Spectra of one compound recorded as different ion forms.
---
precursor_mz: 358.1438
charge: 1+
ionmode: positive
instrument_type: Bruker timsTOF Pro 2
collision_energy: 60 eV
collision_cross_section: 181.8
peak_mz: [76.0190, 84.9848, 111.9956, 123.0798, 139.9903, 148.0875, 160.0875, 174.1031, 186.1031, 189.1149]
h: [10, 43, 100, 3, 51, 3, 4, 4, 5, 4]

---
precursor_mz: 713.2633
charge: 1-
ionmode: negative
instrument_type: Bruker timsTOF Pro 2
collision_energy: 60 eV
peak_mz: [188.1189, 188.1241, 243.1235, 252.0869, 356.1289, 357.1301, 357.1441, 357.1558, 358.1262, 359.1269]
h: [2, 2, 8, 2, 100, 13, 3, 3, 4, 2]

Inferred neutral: 357.1365 from 358.1438 as [M+H]+, 357.1353 from 713.2633 as [2M-H]-
Question: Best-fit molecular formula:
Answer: C18H20ClN5O
Question: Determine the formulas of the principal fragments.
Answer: from the [2M-H]- precursor, 356.1289 C18H19ClN5O-; 243.1235 C13H15N4O-
Question: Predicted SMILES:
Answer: O=C(c1ccncc1Cl)N1CC(c2nc(C3CC3)n[nH]2)C(C2CC2)C1
